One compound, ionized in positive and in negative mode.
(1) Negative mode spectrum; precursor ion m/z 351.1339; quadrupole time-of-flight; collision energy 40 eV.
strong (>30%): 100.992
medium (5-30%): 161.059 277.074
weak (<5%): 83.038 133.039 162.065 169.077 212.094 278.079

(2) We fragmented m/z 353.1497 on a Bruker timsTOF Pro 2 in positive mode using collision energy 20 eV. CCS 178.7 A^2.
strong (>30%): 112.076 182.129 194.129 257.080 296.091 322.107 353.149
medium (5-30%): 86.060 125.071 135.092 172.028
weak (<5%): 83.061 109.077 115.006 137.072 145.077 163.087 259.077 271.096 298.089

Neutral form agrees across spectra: 352.1412 from 351.1339 as [M-H]-, 352.1424 from 353.1497 as [M+H]+.
Assigned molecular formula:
C15H21ClN6O2
Product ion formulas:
from the [M-H]- precursor, 100.992 C3H2ClN2-
What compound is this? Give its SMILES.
CN1CCOC(CNC(=O)Cn2cc(Cl)cn2)C1c1ccnn1C
